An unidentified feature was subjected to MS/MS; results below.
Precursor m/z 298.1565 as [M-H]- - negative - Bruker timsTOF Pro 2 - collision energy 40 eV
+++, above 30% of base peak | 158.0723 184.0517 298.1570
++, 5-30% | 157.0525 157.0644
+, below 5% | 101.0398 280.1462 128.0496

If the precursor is [M-H]-, then M = 298.1565 + 1.0073 = 299.1638 Da.
Even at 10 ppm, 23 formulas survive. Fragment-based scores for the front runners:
C17H21N3O2 +1.3 ppm, 100%
C15H26NO3P -4.2 ppm, 89%
C15H20F3N3 +9.5 ppm, 92%
The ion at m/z 280.1462 discriminates the candidates: C17H21N3O2 gives C17H18N3O-, while C15H20F3N3 offers no subformula.
Best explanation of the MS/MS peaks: C17H21N3O2 (+1.3 ppm, RDBE 9).
Breaking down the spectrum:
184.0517 C10H6N3O-, loss of C7H14O
158.0723 C9H8N3-, loss of C8H12O2
Here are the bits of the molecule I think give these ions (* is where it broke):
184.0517 *C(=O)Nc1cc(-c2ccccc2)n[nH]1
158.0723 *Nc1cc(-c2ccccc2)n[nH]1
It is 4-ethyl-N-(3-phenyl-1H-pyrazol-5-yl)oxane-4-carboxamide, C17H21N3O2; SMILES string CCC1(C(=O)Nc2cc(-c3ccccc3)n[nH]2)CCOCC1.
